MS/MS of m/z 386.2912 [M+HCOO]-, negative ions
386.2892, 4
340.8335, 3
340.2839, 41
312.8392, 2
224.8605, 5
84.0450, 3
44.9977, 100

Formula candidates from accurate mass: C20H39NO3 (0.0 ppm)
Anyone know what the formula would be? C20H39NO3
Which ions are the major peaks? 84.0450 C4H6NO-
What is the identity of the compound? N-acetylsphingosine
Propose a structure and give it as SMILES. C(CCC)CCCCCCCCCC=CC(O)C(CO)NC(C)=O
MS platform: Orbitrap ID-X
Collision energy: NCE 15/20/60 merged
